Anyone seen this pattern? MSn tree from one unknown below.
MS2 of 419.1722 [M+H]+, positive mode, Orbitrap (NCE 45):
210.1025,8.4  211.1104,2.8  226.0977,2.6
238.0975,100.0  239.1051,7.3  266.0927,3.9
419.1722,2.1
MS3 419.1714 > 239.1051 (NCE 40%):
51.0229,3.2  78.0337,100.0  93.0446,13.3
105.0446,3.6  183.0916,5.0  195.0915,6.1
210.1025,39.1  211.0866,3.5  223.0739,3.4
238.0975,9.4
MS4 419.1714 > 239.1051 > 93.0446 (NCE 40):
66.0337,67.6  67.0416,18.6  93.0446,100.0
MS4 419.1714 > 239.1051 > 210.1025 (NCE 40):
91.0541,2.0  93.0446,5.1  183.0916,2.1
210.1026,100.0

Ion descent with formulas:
C23H23N4O4+ -(C9H10NO3)-> C14H13N3O+ -(CHO)-> C13H12N3+
Question: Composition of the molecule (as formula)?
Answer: C23H22N4O4
Question: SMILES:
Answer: COc1ccc(OC)c(NC(=O)Cn2c(=O)n(-c3ccc(C)cc3)c3ncccc32)c1
Question: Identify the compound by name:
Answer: N-(2,5-DIMETHOXYPHENYL)-2-[3-(4-METHYLPHENYL)-2-OXO-1H,2H,3H-IMIDAZO[4,5-B]PYRIDIN-1-YL]ACETAMIDE
